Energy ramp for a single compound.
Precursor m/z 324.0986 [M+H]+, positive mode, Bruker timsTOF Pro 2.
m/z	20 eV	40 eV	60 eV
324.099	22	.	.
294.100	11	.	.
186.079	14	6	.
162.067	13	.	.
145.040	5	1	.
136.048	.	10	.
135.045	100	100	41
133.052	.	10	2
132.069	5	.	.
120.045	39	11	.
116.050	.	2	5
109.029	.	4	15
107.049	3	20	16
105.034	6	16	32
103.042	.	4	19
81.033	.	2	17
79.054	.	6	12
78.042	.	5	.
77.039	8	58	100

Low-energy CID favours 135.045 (C8H7O2+), whereas high-energy CID favours 77.039 (C6H5+).
{"fragments": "162.067 C8H8N3O+; 135.045 C8H7O2+; 120.045 C7H6NO+; 109.029 C6H5O2+; 107.049 C7H7O+; 105.034 C7H5O+; 103.042 C7H5N+; 81.033 C5H5O+", "formula": "C17H13N3O4", "smiles": "O=C(Nc1nonc1-c1ccccc1)C1COc2ccccc2O1", "name": "N-(4-phenyl-1,2,5-oxadiazol-3-yl)-2,3-dihydro-1,4-benzodioxine-2-carboxamide"}
